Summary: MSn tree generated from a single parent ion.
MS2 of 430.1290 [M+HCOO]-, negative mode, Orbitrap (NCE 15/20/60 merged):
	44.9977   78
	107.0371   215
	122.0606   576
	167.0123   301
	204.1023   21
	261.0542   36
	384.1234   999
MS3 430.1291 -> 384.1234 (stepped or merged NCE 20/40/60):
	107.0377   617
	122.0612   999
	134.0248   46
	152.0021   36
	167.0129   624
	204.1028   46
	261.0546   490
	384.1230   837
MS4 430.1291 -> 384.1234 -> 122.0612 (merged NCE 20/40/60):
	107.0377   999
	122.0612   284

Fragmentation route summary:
C20H21ClN5O4- -(CH2O2)-> C19H19ClN5O2- -(C12H11ClN4O)-> C7H8NO-
Formula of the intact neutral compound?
C19H20ClN5O2
Canonical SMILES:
COc1cccc(NC(=O)C2CCN(c3nnc4c(Cl)cccn34)CC2)c1
Give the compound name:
1-{8-CHLORO-[1,2,4]TRIAZOLO[4,3-A]PYRIDIN-3-YL}-N-(3-METHOXYPHENYL)PIPERIDINE-4-CARBOXAMIDE
